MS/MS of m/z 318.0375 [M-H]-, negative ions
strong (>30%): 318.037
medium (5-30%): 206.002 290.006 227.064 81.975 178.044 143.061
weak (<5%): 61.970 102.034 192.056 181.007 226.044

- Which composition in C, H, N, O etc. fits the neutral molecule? C14H13N3O2S2
- Precursor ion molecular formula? C14H12N3O2S2-
- Key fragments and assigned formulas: 290.006 C12H8N3O2S2-, 227.064 C13H11N2S-, 178.044 C8H8N3S-, 81.975 C3NS-, 61.970 NOS-
- Which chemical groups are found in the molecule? sulfonamide; benzene ring; thiazole
- Proposed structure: O=S1(=O)N=C(Nc2nc3c(s2)CCCC3)c2ccccc21
- Instrument: Orbitrap ID-X
- CE: stepped or merged NCE 20/60
